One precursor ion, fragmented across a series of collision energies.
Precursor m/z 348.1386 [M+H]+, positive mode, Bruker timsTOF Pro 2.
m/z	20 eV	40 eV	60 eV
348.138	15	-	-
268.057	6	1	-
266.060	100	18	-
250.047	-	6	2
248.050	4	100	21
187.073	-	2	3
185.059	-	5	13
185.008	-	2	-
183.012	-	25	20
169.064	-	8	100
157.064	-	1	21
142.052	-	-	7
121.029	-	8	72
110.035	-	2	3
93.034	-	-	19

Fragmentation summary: 266.060 C11H12N3O3S+; 248.050 C11H10N3O2S+; 183.012 C8H7O3S+
So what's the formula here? C17H21N3O3S
Give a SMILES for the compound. CS(=O)(=O)c1ccc(C(=O)Nc2ccnn2C2CCCCC2)cc1
